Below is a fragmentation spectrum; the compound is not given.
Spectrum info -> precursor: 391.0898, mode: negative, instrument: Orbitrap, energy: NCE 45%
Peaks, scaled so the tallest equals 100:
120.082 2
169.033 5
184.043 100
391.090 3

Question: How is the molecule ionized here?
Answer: [M-H]-
Question: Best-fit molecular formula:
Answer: C19H21ClN2O3S
Question: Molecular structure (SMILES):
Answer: Cc1ccc(S(=O)(=O)NCC2CC(=O)N(c3ccc(Cl)cc3)C2)c(C)c1
